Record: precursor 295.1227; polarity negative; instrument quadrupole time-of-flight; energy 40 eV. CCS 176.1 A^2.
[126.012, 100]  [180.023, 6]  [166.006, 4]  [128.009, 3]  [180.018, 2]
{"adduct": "[M-H]-", "formula": "C15H21ClN2O2", "smiles": "O=C(CCN1CCC(CO)CC1)Nc1ccc(Cl)cc1"}
